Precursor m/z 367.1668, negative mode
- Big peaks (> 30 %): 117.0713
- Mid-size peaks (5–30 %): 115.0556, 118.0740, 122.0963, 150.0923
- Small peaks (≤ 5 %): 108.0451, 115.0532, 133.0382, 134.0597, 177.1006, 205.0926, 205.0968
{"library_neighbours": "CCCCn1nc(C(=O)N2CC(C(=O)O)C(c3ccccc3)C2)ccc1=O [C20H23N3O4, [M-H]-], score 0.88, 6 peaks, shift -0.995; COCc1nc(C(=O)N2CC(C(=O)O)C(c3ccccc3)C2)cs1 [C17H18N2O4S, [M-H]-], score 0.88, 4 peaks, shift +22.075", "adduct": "[M-H]-", "neutral_mass": "368.1736", "formula": "C21H24N2O4", "fragments": "150.0923 C9H12NO-; 134.0597 C8H8NO-; 122.0963 C8H12N-; 117.0713 C9H9-; 115.0556 C9H7-", "name": "(3S,4R)-1-[2-hydroxy-6-(2-methylpropyl)pyridine-4-carbonyl]-4-phenylpyrrolidine-3-carboxylic acid", "smiles": "N1(C(=O)c2cc(O)nc(CC(C)C)c2)CC(C(=O)O)C(c2ccccc2)C1", "instrument": "Bruker timsTOF Pro 2", "collision_energy": "60 eV", "ccs": "195.4"}
